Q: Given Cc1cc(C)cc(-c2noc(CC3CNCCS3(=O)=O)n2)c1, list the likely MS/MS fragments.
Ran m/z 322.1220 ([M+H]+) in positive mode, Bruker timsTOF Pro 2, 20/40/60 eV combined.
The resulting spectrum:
productMz 77.0395; RelativeIntensity 0.04
productMz 79.0550; RelativeIntensity 0.04
productMz 82.0659; RelativeIntensity 0.04
productMz 96.0453; RelativeIntensity 0.88
productMz 103.0549; RelativeIntensity 0.04
productMz 105.0707; RelativeIntensity 0.18
productMz 140.0174; RelativeIntensity 0.06
productMz 147.0924; RelativeIntensity 1.00
productMz 158.0277; RelativeIntensity 0.14
productMz 176.0384; RelativeIntensity 0.42
productMz 213.1035; RelativeIntensity 0.04
productMz 322.1235; RelativeIntensity 0.14
CCS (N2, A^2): 174.5
